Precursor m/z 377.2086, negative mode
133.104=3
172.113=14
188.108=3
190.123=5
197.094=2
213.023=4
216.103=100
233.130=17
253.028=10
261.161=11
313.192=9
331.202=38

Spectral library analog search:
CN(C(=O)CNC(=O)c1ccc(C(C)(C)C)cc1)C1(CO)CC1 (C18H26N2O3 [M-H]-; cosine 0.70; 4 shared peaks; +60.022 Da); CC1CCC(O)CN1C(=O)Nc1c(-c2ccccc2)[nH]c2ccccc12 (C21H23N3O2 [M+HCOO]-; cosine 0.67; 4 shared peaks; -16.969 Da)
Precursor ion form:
[M+HCOO]-
Formula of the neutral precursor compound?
C19H28N2O3
Formula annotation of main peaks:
331.202 C19H27N2O3-, 313.192 C19H25N2O2-, 261.161 C15H21N2O2-, 233.130 C13H17N2O2-, 216.103 C13H14NO2-, 190.123 C12H16NO-, 188.108 C12H14NO-, 172.113 C12H14N-
Proposed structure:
CC1C(O)CCCN1C(=O)CNC(=O)c1ccc(C(C)(C)C)cc1
MS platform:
Bruker timsTOF Pro 2
CE:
40 eV
Collision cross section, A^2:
197.1
